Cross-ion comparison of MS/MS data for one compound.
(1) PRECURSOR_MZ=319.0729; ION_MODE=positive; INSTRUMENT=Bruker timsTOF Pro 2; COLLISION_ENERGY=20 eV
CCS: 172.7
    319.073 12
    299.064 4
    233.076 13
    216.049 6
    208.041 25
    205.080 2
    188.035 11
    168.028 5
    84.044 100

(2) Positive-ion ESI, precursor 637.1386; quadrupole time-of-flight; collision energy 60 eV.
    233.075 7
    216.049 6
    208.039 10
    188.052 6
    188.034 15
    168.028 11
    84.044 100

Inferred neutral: 318.0656 from 319.0729 as [M+H]+, 318.0657 from 637.1386 as [2M+H]+
Q: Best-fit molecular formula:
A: C13H13F3N2O2S
Q: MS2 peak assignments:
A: from the [M+H]+ precursor, 299.064 C13H13F2N2O2S+, 208.041 C8H9F3NS+, 168.028 C8H7FNS+, 84.044 C4H6NO+
Q: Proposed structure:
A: FC(F)(F)Sc1cc(C)ccc1NC(=O)C1CCC(=O)N1
